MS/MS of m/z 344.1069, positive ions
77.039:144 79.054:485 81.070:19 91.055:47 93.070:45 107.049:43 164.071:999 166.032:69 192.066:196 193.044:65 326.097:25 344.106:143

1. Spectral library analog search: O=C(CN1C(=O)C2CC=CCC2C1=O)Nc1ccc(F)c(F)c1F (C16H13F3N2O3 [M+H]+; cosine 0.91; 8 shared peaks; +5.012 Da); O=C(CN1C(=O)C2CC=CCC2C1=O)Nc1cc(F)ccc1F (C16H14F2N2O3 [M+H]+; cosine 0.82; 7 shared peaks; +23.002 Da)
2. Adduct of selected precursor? [M+H]+
3. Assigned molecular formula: C17H17N3O3S
4. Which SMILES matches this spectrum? Cc1sc(NC(=O)CN2C(=O)C3CC=CCC3C2=O)c(C#N)c1C
5. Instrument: Bruker timsTOF Pro 2
6. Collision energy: stepped 20/40/60 eV
7. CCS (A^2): 177.6
